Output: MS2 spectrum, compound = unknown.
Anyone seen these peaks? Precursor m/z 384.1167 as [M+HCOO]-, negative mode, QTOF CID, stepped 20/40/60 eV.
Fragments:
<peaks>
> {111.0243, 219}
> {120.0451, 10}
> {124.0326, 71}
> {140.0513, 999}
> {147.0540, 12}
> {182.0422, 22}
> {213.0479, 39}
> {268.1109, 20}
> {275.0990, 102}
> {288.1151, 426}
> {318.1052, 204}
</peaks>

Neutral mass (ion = [M+HCOO]-): 384.1167 - 44.9982 = 339.1185 Da.
My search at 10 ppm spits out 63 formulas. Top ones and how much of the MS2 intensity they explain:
C14H13N9O2 -2.1 ppm, 100%
C16H16F3N3O2 -2.8 ppm, 100%
C12H12F3N9 +5.1 ppm, 100%
Fragments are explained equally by C16H16F3N3O2 and C14H13N9O2; identified formula C16H16F3N3O2 (-2.8 ppm, RDBE 9).
The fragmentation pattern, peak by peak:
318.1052 C16H14F2N3O2-, loss of CH3FO2
288.1151 C15H15FN3O2-, loss of C2H2F2O2
213.0479 C9H7F2N2O2-, loss of C8H10FNO2
140.0513 C7H7FNO-, loss of C10H10F2N2O3
Cleavage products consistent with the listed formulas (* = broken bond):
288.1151 *Oc1cccc(F)c1CNC(=O)NCc1cnccc1C
140.0513 *NCc1c(F)cccc1O*
Confirmed: Cc1ccncc1CNC(=O)NCc1c(F)cccc1OC(F)F (C16H16F3N3O2).
